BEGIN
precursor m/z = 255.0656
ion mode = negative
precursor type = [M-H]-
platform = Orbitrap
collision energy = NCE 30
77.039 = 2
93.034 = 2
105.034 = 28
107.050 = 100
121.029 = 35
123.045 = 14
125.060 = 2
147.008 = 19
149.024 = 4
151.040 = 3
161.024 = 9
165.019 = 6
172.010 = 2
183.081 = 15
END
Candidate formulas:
C13H14F2OS (-1.8 ppm), C15H12O4 (-2.7 ppm), C8H9FN6O3 (+3.4 ppm), C7H14ClFN4O3 (-3.8 ppm); 14 CHNOPSFCl formulas within 5 ppm
Q: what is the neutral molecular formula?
C15H12O4
Elemental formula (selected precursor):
C15H11O4-
Main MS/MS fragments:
183.081 C13H11O-; 147.008 C8H3O3-; 121.029 C7H5O2-; 107.050 C7H7O-; 105.034 C7H5O-
Origin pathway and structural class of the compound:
Shikimates and Phenylpropanoids; Phenolic acids (C6-C1)
Compound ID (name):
Monobenzyl phthalate
Deduced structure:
c1cccc(COC(=O)c2ccccc2C(=O)O)c1
Known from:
Nicotiana tabacum
